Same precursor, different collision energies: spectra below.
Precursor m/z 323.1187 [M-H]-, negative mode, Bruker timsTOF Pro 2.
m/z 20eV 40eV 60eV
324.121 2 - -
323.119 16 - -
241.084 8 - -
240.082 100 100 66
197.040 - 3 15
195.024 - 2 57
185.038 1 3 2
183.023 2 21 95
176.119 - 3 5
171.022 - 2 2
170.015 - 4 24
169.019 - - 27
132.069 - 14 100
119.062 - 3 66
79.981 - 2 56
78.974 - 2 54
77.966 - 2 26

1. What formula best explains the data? C14H20N4O3S
2. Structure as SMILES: NS(=O)(=O)c1ccc(N2CCN(C(=O)NC3CC3)CC2)cc1
3. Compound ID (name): N-cyclopropyl-4-(4-sulfamoylphenyl)piperazine-1-carboxamide
